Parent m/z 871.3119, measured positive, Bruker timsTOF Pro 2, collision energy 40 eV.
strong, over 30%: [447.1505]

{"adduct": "[2M+Na]+", "neutral_mass": "424.1610", "formula": "C21H23F3N2O4", "rdbe": "10"}
